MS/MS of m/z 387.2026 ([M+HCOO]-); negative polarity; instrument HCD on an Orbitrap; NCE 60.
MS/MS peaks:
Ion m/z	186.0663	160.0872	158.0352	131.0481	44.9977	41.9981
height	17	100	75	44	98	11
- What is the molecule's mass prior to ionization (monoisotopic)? 342.2056
- Which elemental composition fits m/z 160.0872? C9H10N3-
- To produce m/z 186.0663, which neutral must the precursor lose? C10H19NO3
- So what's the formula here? C19H26N4O2
- Groups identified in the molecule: urea; benzene ring; pyrrolidine; pyrazole
- Write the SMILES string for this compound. CCn1ncc2ccc(NC(=O)N3CCCC3C3CCOCC3)cc21
